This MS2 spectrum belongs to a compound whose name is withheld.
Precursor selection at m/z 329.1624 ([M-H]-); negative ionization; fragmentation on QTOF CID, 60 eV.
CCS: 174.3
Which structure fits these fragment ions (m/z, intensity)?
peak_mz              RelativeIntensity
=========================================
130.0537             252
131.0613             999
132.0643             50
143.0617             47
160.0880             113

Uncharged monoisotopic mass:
330.1692
Which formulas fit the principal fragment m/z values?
160.0880 C9H10N3-; 143.0617 C9H7N2-; 131.0613 C8H7N2-; 130.0537 C8H6N2-
Which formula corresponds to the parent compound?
C17H22N4O3
Detected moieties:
amide; lactam; alcohol; benzene ring; imidazole
Translate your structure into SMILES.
O=C(CN1CCCCC(O)C1=O)NCCc1nc2ccccc2[nH]1
